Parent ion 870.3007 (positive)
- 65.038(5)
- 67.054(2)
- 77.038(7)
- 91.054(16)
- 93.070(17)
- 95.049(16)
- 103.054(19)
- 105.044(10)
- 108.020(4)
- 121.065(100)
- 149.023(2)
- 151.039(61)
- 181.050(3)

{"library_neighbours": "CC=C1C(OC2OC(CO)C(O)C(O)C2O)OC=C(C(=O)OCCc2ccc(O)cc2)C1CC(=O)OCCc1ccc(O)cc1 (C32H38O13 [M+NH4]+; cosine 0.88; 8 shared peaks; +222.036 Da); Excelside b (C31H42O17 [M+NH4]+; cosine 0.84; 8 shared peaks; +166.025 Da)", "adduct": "[M+NH4]+", "neutral_mass": "852.2688", "formula": "C39H48O21", "smiles": "COC(=O)C1=COC(OC2OC(CO)C(O)C(O)C2O)C(=CCOC(=O)c2ccc(OC3OC(CO)C(O)C(O)C3O)c(OC)c2)C1CC(=O)OCCc1ccc(O)cc1", "instrument": "Orbitrap ID-X", "collision_energy": "60% (normalized)"}
